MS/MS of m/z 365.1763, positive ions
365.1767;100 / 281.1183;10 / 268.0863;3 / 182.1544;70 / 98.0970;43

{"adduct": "[M+H]+", "formula": "C16H24N6O2S", "fragments": "281.1183 C11H17N6OS+; 182.1544 C11H20NO+; 98.0970 C6H12N+", "rdbe": "8", "groups": "amide; thioether; piperidine", "smiles": "Cc1nn2c(SCC3CCN(C(=O)C(C)(C)C)CC3)nnc2nc1O", "instrument": "Bruker timsTOF Pro 2", "collision_energy": "20 eV", "ccs": "184.5"}
